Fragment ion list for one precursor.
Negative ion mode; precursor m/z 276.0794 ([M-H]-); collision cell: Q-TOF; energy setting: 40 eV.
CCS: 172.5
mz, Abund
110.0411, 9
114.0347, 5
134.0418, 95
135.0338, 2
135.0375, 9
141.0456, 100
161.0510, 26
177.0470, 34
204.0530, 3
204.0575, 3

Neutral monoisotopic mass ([M-H]-): 276.0794 + 1.0073 = 277.0867 Da
Accurate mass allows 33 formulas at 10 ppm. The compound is C13H12FN3O3 (+1.5 ppm, 9 rings plus double bonds).
MS2 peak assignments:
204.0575 C10H7FN3O-, loss of C3H4O2
161.0510 C9H6FN2-, loss of C4H5NO3
141.0456 C9H5N2-, loss of C4H6FNO3
Product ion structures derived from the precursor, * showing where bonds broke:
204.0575 *NC(=O)c1cnn(-c2ccccc2F)c1
161.0510 *c1cnn(-c2ccccc2F)c1
141.0456 *c1cnn(-c2ccccc2*)c1
These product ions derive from O=C(O)CCNC(=O)c1cnn(-c2ccccc2F)c1, molecular formula C13H12FN3O3.
